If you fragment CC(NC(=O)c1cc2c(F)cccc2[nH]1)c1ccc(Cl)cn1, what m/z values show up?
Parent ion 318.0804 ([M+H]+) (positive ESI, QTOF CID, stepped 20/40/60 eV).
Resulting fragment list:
30-100%	162.0357 / 140.0268 / 107.0295
5-30%	318.0808 / 301.0546 / 157.0533 / 134.0407 / 111.9953 / 104.0497
0-5%	179.0626 / 136.0559 / 105.0570 / 77.0388
Ion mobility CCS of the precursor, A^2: 174.9
